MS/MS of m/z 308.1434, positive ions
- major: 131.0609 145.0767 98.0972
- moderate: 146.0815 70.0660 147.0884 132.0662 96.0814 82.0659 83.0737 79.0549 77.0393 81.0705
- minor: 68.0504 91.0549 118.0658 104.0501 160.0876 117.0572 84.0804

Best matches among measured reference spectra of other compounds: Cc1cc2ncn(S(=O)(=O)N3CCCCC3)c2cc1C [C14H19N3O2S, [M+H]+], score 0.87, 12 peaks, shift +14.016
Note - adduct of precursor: [M+H]+
Which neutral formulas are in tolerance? C15H21N3O2S (+2.2 ppm), C12H19F6NO (-3.1 ppm), C12H19F2N3O4 (+5.7 ppm); 30 CHNOPSFCl formulas within 10 ppm
Write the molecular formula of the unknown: C15H21N3O2S
Loss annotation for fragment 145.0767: C6H13NO2S
Total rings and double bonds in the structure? 7
Can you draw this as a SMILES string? Cc1cc2ncn(S(=O)(=O)N3CCCCCC3)c2cc1C
Instrument: Bruker timsTOF Pro 2
Collision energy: 60 eV
CCS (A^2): 171.0
